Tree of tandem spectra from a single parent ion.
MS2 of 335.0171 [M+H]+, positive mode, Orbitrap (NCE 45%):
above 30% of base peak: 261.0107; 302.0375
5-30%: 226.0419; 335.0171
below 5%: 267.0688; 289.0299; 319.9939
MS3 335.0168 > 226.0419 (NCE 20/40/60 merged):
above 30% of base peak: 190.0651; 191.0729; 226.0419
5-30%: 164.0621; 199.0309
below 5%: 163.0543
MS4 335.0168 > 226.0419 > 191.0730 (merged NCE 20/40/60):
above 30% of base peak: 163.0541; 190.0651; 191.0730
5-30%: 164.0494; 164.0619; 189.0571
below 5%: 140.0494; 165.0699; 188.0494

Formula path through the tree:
C16H13Cl2N2S+ -(C2H4ClNS)-> C14H9ClN+ -(Cl)-> C14H9N+
What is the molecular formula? C16H12Cl2N2S
Any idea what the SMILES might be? CN1C(=S)CN=C(c2ccccc2Cl)c2cc(Cl)ccc21
